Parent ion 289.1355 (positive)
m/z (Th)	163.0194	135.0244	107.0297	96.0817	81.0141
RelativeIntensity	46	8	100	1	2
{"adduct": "[M+H]+", "candidate_formulas": "C16H17FN2O2 (+2.8 ppm), C16H20N2OS (-4.9 ppm), C11H23F2O4P (-6.9 ppm); 26 CHNOPSFCl formulas within 10 ppm", "formula": "C16H17FN2O2", "precursor_ion": "C16H18FN2O2+", "fragments": "163.0194 C9H4FO2+, 135.0244 C8H4FO+, 107.0297 C7H4F+", "smiles": "O=C(c1coc2cc(F)ccc12)N1CCN2CCCC2C1", "instrument": "Bruker timsTOF Pro 2", "collision_energy": "60 eV", "ccs": "170.1"}
